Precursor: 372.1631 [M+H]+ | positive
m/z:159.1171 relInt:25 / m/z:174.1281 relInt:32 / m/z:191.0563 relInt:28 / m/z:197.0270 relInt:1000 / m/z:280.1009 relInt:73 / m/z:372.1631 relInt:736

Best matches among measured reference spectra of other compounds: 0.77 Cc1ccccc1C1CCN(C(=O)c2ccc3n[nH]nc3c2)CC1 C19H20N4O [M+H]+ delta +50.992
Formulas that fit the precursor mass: C21H25NO3S (+0.8 ppm), C14H31ClN3O2PS (-1.3 ppm), C15H31Cl2N3OS (-1.8 ppm), C11H23F2N7O3S (+1.9 ppm); 36 CHNOPSFCl formulas within 5 ppm
Assigned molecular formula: C21H25NO3S
Output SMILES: Cc1ccc(S(C)(=O)=O)cc1C(=O)N1CCCCC1Cc1ccccc1
Instrument: Orbitrap ID-X
Collision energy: NCE 20%
